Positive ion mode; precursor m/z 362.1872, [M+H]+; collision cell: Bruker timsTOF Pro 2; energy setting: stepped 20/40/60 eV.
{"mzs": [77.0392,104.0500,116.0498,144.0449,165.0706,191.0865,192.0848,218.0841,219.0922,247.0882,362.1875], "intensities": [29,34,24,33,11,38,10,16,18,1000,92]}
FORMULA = C22H23N3O2
NAME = 1-(1,3-diphenyl-1H-pyrazole-4-carbonyl)-4-methoxypiperidine
SMILES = COC1CCN(C(=O)c2cn(-c3ccccc3)nc2-c2ccccc2)CC1
